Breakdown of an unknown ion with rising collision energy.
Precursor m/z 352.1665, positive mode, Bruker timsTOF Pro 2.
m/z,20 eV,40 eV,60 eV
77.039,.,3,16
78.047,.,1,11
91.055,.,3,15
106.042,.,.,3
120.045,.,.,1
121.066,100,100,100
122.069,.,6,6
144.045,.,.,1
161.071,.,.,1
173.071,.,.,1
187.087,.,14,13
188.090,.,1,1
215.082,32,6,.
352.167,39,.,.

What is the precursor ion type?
[M+H]+
Determine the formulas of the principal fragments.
215.082 C12H11N2O2+, 187.087 C11H11N2O+, 121.066 C8H9O+, 91.055 C7H7+, 78.047 C6H6+, 77.039 C6H5+
Assigned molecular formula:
C20H21N3O3
Report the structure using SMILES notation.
COc1ccc(CNC(=O)CCCc2nc3ccccc3c(=O)[nH]2)cc1
